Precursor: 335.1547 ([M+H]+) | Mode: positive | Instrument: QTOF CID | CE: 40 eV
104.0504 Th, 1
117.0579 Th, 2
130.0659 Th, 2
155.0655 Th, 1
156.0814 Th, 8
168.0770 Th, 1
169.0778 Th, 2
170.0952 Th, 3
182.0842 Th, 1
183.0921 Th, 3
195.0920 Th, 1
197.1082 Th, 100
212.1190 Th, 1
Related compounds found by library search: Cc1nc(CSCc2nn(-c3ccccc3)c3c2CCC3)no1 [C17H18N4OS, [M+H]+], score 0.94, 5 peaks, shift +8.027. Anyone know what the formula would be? C16H22N4O2S. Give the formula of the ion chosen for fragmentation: C16H23N4O2S+. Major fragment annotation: 197.1082 C13H13N2+; 183.0921 C12H11N2+. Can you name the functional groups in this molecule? sulfonamide; benzene ring; pyrazole. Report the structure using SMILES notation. CCN(C)S(=O)(=O)NCc1nn(-c2ccccc2)c2c1CCC2.
